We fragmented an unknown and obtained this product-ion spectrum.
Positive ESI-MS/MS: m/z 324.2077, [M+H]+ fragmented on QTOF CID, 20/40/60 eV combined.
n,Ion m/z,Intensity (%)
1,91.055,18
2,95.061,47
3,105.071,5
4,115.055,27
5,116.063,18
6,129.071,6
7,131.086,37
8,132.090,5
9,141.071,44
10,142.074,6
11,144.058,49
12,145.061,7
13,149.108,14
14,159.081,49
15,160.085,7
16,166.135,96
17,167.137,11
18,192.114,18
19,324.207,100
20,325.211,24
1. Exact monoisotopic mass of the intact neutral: 323.1998
2. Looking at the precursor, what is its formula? C20H26N3O+
3. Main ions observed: 166.135 C9H16N3+, 159.081 C11H11O+, 144.058 C8H6N3+, 141.071 C11H9+, 131.086 C10H11+, 115.055 C9H7+, 95.061 C5H7N2+, 91.055 C7H7+
4. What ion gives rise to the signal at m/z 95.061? C5H7N2+
5. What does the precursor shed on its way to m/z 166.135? C11H10O
6. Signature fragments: 91.055 = benzyl/tropylium
7. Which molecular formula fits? C20H25N3O
8. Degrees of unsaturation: 10
9. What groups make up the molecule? amide, benzene ring, pyrrolidine, pyrazole
10. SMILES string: c1cccc(C2CC2C(=O)N2CCC(Cc3cnn(C)c3)C2)c1C
